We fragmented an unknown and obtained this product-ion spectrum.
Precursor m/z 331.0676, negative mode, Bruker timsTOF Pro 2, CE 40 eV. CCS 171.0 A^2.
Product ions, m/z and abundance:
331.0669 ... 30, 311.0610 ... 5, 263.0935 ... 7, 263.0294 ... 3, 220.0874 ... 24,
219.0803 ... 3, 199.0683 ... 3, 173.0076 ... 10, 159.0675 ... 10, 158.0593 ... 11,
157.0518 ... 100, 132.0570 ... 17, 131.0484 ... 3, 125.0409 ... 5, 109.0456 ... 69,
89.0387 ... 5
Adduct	[M-H]-
Formula	C15H13FN4O2S
Smiles	Cc1ccc(S(=O)(=O)Nc2cnccc2-n2cccn2)c(F)c1
